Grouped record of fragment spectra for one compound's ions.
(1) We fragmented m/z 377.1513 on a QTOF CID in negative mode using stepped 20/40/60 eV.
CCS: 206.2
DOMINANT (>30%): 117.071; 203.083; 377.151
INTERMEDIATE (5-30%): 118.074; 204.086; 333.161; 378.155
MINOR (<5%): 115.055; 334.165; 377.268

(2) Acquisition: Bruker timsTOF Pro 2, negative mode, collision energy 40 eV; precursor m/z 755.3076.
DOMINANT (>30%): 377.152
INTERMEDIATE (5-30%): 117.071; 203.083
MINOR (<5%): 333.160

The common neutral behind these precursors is 378.1586 from 377.1513 as [M-H]-, 378.1574 from 755.3076 as [2M-H]-.
- What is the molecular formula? C22H22N2O4
- Which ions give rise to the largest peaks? from the [2M-H]- precursor, 377.152 C22H21N2O4-, 333.160 C21H21N2O2-, 203.083 C11H11N2O2-, 117.071 C9H9-
- Please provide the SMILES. O=C(O)C1CN(C(=O)c2ccc(N3CCCC3=O)cc2)CC1c1ccccc1
